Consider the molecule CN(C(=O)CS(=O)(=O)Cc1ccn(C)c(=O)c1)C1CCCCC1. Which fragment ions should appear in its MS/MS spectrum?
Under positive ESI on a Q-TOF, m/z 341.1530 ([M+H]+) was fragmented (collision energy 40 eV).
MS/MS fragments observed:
high (30-100%): m/z 123.068 [C7H9NO+]
mid (5-30%): m/z 108.081 [C7H10N+],136.076 [C8H10NO+],164.071
low (0-5%): m/z 94.065 [C6H8N+],138.055,186.023 [C7H8NO3S+],259.075 [C10H15N2O4S+]
CCS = 185.3
